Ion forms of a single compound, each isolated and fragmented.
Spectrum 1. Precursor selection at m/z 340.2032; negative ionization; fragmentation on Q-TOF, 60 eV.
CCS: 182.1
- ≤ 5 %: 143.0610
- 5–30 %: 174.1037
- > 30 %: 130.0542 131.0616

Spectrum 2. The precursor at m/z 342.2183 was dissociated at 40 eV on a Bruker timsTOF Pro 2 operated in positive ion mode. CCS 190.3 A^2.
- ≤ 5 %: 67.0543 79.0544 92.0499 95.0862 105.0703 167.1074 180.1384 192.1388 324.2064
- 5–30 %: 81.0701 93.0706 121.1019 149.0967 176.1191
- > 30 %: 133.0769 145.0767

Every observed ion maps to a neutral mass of 341.2105 from 340.2032 as [M-H]-, 341.2110 from 342.2183 as [M+H]+.
Which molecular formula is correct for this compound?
C20H27N3O2
Peak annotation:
from the [M+H]+ precursor, 176.1191 C10H14N3+, 149.0967 C10H13O+, 145.0767 C9H9N2+, 133.0769 C8H9N2+, 81.0701 C6H9+
Structural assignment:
CN(CCc1nc2ccccc2[nH]1)C(=O)C1CCOC2(CCCC2)C1
Known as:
N-[2-(1H-1,3-benzodiazol-2-yl)ethyl]-N-methyl-6-oxaspiro[4.5]decane-9-carboxamide
